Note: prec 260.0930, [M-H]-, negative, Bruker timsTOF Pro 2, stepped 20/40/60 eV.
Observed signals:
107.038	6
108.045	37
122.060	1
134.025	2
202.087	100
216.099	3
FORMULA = C14H15NO4
NAME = 2-[3-(cyclopent-3-ene-1-amido)phenoxy]acetic acid
SMILES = O=C(O)COc1cccc(NC(=O)C2CC=CC2)c1
